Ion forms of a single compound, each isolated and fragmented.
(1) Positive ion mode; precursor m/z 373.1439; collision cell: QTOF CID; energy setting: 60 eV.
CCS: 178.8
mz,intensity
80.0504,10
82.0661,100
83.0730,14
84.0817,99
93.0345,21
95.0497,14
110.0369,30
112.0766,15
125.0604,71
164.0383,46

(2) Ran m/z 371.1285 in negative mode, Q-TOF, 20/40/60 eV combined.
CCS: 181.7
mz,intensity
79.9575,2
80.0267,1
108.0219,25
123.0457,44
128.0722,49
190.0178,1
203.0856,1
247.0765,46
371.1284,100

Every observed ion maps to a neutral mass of 372.1366 from 373.1439 as [M+H]+, 372.1358 from 371.1285 as [M-H]-.
FORMULA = C16H24N2O6S
FRAGMENTS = from the [M-H]- precursor, 247.0765 C9H15N2O4S-, 128.0722 C6H10NO2-, 123.0457 C7H7O2-, 108.0219 C6H4O2-
NAME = 1-{[2-(3-methoxyphenoxy)propyl]sulfamoyl}piperidine-4-carboxylic acid
SMILES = COc1cccc(OC(C)CNS(=O)(=O)N2CCC(C(=O)O)CC2)c1
